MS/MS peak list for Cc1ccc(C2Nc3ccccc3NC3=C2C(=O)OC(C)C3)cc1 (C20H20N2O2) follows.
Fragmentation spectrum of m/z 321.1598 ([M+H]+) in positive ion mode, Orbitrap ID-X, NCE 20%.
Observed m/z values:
321.160,61 = C20H21N2O2+
303.149,71 = C20H19N2O+
277.170,46 = C19H21N2+
275.155,12 = C19H19N2+
229.097,100 = C13H13N2O2+
213.091,2 = C14H13O2+
211.087,12 = C13H11N2O+
185.107,13 = C12H13N2+
169.101,3 = C13H13+
159.092,11 = C10H11N2+
145.076,4 = C9H9N2+
119.060,21 = C7H7N2+
